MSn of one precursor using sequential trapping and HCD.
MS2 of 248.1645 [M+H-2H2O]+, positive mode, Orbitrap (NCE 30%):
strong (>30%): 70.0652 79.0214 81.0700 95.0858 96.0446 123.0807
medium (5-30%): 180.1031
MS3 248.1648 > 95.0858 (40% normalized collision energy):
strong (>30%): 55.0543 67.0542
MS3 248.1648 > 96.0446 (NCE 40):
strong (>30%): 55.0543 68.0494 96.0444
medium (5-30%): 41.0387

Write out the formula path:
C15H22NO2+ -(C8H11NO2)-> C7H11+
C15H22NO2+ -(C10H16O)-> C5H6NO+
Q: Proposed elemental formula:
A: C15H25NO4
Q: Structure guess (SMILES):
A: N1(C(=O)C(C)C(=O)CCCCC(O)C(C)O)C=CCC1
